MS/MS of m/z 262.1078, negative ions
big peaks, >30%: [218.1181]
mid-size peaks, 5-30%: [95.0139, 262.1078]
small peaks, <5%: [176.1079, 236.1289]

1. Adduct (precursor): [M-H]-
2. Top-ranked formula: C14H17NO4
3. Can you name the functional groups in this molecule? carboxylic acid, amide, pyrrolidine, furan
4. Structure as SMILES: O=C(O)c1ccc(C(=O)N2CC3CCCCC3C2)o1
5. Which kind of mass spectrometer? Orbitrap ID-X
6. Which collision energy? 15% (normalized)
